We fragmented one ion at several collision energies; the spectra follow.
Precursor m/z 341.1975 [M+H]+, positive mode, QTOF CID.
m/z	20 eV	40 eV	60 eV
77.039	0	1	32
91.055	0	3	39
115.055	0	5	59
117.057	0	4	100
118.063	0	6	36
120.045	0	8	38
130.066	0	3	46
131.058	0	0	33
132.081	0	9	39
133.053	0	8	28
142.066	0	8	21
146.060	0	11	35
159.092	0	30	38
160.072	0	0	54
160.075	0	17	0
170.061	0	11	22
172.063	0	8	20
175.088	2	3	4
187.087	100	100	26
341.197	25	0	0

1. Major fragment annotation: 187.087 C11H11N2O+, 172.063 C10H8N2O+, 170.061 C11H8NO+, 159.092 C10H11N2+, 142.066 C10H8N+, 120.045 C7H6NO+, 91.055 C7H7+, 77.039 C6H5+
2. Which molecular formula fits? C19H24N4O2
3. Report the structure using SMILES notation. COc1ccccc1-n1nccc1CNCC1CC(=O)N(C2CC2)C1
